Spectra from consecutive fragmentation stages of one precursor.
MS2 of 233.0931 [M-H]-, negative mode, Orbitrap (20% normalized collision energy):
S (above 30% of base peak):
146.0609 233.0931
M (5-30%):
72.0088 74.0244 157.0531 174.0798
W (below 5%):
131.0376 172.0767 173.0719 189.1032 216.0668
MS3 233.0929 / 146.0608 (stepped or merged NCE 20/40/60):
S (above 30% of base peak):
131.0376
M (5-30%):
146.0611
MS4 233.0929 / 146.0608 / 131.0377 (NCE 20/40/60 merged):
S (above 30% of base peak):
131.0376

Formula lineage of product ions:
C12H13N2O3-, minus C3H5NO2 gives C9H8NO-, minus CH3 gives C8H5NO-
Give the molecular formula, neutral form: C12H14N2O3
What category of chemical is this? Organoheterocyclic compounds > Indoles and derivatives
NP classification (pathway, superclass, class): Amino acids and Peptides; Small peptides; Aminoacids
Enter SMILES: COc1ccc2[nH]cc(CC(N)C(=O)O)c2c1
So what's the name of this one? 5-Methoxy-dl-tryptophan
What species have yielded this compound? Solanum lycopersicum
